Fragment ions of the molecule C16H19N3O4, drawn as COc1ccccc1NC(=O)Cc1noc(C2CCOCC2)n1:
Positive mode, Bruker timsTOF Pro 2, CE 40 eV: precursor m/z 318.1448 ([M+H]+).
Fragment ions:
STRONG [>30%]: 83.050 / 109.053 / 124.076. MEDIUM [5-30%]: 92.050 / 134.061 / 191.070 / 300.135.
